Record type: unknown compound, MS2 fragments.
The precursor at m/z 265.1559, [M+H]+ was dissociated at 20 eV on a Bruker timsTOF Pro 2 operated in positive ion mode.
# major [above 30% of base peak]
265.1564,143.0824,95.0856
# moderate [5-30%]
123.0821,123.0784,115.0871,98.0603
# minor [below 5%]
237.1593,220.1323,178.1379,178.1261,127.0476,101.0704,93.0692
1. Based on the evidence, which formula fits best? C14H20N2O3
2. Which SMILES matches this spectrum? CCN(C(=O)C1=CCCCCC1)C1CC(=O)NC1=O
